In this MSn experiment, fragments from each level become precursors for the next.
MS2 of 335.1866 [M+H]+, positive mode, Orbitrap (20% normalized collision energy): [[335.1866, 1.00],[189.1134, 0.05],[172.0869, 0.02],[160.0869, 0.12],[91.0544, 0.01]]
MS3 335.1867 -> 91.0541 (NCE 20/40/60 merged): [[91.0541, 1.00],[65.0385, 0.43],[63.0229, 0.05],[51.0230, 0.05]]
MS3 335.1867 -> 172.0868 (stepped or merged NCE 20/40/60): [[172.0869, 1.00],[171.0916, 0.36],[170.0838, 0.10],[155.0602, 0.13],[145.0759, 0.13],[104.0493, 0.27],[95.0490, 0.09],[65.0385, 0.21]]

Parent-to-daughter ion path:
C20H23N4O+ -(C13H16N4O)-> C7H7+
C20H23N4O+ -(C10H13NO)-> C10H10N3+
- Elemental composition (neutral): C20H22N4O
- What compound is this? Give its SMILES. CCC(C(=O)N1CCc2c(cnc3cc(C)nn23)C1)c1ccccc1
